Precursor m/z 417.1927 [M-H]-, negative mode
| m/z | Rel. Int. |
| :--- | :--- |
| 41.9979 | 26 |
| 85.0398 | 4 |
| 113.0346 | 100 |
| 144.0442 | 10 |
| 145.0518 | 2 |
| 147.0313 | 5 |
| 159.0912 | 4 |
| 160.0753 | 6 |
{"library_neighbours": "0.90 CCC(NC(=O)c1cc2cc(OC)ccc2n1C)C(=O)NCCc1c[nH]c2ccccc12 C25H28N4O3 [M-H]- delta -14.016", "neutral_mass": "418.2005", "formula": "C24H26N4O3", "fragments": "41.9979 CNO-", "class": "Organic acids and derivatives > Carboxylic acids and derivatives", "smiles": "COc1ccc2c(c1)cc(C(=O)NC(C)C(=O)NCCc1c[nH]c3ccccc13)n2C", "instrument": "Orbitrap ID-X", "collision_energy": "NCE 60"}
